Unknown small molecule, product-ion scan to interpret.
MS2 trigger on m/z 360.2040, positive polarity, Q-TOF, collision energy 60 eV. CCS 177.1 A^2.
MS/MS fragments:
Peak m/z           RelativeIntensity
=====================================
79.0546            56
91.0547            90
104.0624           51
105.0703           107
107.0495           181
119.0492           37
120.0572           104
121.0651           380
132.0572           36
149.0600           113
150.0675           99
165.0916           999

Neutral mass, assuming [M+H]+: 360.2040 - 1.0073 = 359.1967 Da.
Within 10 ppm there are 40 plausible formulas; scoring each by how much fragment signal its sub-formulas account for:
C15H26FN5O4 -0.4 ppm, 100%
C18H25N5O3 +2.7 ppm, 100%
C23H25N3O -8.5 ppm, 100%
Coverage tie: C18H25N5O3 and C23H25N3O. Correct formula C18H25N5O3, mass error +2.7 ppm, RDBE 9.
Can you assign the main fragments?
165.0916 C10H13O2+, loss of C8H13N5O
150.0675 C7H8N3O+, loss of C11H18N2O2
149.0600 C9H9O2+, loss of C9H17N5O
121.0651 C8H9O+, loss of C10H17N5O2; methoxybenzyl
120.0572 C6H6N3+, loss of C12H20N2O3
107.0495 C7H7O+, loss of C11H19N5O2; hydroxybenzyl
105.0703 C8H9+, loss of C10H17N5O3
Fragment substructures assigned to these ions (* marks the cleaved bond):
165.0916 *Cc1cc(OC)c(OC)cc1C
149.0600 *c1cc(OC)c(OC)cc1C
Thus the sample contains N-[(4,5-dimethoxy-2-methylphenyl)methyl]-N,3-dimethyl-5H,6H,7H,8H-[1,2,4]triazolo[4,3-a]pyrazine-6-carboxamide (C18H25N5O3), drawn as COc1cc(C)c(CN(C)C(=O)C2Cn3c(C)nnc3CN2)cc1OC.
